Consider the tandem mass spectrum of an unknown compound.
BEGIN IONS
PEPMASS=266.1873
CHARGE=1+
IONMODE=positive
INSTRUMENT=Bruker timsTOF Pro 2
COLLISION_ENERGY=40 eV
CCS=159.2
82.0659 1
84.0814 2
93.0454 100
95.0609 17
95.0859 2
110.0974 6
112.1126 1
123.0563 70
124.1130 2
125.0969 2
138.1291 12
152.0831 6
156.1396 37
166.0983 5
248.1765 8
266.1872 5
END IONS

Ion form [M+H]+; neutral M computed as 266.1873 - 1.0073 = 265.1800.
Accurate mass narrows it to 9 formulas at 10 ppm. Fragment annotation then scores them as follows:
C11H24FN3O3 -0.6 ppm, 15%
C12H28NO3P -2.5 ppm, 15%
C14H23N3O2 +3.8 ppm, 97%
C11H27N3O2S -9.0 ppm, 15%
Most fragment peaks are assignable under C14H23N3O2, so it is kept (+3.8 ppm, RDBE 5).
Candidate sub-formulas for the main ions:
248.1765 C14H22N3O+, loss of water (H2O)
156.1396 C9H18NO+, loss of C5H6N2O
138.1291 C9H16N+, loss of C5H8N2O2
123.0563 C6H7N2O+, loss of C8H17NO
110.0974 C7H12N+, loss of C7H12N2O2
95.0609 C5H7N2+, loss of C9H17NO2
93.0454 C5H5N2+, loss of C9H19NO2
Matched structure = 1-[(3-methoxypyrazin-2-yl)methyl]-6,6-dimethylazepan-4-ol, C14H23N3O2, COc1nccnc1CN1CCC(O)CC(C)(C)C1
